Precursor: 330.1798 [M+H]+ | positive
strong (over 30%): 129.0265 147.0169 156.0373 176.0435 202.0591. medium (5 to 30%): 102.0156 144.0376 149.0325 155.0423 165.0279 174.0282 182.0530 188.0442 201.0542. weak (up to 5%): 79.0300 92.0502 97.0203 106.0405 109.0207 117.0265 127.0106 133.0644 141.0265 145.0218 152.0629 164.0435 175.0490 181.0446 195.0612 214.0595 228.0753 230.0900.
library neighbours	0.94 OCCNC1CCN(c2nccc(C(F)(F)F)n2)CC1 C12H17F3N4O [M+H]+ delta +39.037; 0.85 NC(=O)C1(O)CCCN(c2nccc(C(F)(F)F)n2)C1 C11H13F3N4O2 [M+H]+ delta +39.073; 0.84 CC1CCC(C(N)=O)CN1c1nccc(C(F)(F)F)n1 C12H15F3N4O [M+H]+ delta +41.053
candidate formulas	C10H27N5O5S (-2.3 ppm), C16H22F3N3O (+3.1 ppm), C14H19N9O (+3.8 ppm); 34 CHNOPSFCl formulas within 10 ppm
formula	C16H22F3N3O
precursor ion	C16H23F3N3O+
smiles	FC(F)(F)c1ccnc(N2CCC(OCC3CCCC3)CC2)n1
instrument	Bruker timsTOF Pro 2
collision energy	60 eV
ccs	180.6
